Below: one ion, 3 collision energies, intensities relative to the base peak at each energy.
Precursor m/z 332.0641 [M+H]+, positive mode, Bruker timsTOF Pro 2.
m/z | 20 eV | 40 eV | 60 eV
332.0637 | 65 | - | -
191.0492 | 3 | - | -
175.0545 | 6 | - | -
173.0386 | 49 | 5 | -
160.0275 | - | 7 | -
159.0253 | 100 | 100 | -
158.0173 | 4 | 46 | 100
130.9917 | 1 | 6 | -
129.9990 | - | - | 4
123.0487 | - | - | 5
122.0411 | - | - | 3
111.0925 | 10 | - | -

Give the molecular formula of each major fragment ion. 173.0386 C6H9N2O2S+; 158.0173 C7H6ClFN+. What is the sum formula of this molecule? C13H15ClFN3O2S. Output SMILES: CC(C)n1cnc(S(=O)(=O)N(C)c2ccc(F)c(Cl)c2)c1.
